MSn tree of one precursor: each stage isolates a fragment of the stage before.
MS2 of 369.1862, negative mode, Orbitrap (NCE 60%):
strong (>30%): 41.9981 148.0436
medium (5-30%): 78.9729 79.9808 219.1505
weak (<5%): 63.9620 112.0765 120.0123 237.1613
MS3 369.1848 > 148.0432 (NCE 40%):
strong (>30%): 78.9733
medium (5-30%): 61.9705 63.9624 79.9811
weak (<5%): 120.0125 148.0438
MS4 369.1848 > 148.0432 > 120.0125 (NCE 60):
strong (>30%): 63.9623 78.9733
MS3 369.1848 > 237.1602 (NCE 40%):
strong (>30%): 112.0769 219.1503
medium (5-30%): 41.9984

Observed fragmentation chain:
C18H29N2O4S- -(C13H19NO2)-> C5H10NO2S- -(C2H4)-> C3H6NO2S-
C18H29N2O4S- -(C5H8O2S)-> C13H21N2O2-
adduct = [M-H]-
formula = C18H30N2O4S
smiles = O=C(NC1CCC(C(=O)NS(=O)(=O)CC2CCC2)CC1)C1CCCC1
name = N-cyclobutylmethanesulfonyl-4-cyclopentaneamidocyclohexane-1-carboxamide
